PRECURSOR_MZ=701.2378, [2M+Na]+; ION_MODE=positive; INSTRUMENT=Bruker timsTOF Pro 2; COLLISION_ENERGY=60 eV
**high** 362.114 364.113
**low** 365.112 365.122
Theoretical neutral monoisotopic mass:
339.1237
Candidate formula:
C17H22ClNO4
